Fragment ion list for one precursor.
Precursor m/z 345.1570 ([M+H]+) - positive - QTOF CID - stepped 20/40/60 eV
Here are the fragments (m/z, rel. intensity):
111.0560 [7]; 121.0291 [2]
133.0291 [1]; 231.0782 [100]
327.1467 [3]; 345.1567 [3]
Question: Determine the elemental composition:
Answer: C17H20N4O4
Question: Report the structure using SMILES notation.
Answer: N(C(=O)c1ccc(OCc2noc(CC)n2)cc1)C1CCN(C)C1=O
